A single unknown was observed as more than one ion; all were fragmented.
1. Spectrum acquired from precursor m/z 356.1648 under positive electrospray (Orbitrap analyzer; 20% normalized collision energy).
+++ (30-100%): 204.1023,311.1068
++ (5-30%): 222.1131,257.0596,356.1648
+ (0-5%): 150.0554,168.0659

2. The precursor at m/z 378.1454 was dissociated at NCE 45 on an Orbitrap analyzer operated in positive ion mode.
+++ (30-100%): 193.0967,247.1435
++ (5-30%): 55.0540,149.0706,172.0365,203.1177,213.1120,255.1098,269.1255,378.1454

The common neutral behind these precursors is 355.1575 from 356.1648 as [M+H]+; 355.1562 from 378.1454 as [M+Na]+.
FORMULA	C16H25N3O4S
FRAGMENTS	from the [M+Na]+ precursor, 255.1098 C13H16N2NaO2+; 247.1435 C14H19N2O2+; 193.0967 C10H13N2O2+; 172.0365 C8H7NNaO2+; 149.0706 C8H9N2O+
CLASS	Pyridines and derivatives / Pyridinecarboxylic acids and derivatives
SMILES	Cc1cc(C)n(CC2CC2)c(=O)c1C(=O)NCCS(=O)(=O)N(C)C
NAME	1-(cyclopropylmethyl)-N-[2-(dimethylsulfamoyl)ethyl]-4,6-dimethyl-2-oxo-1,2-dihydropyridine-3-carboxamide
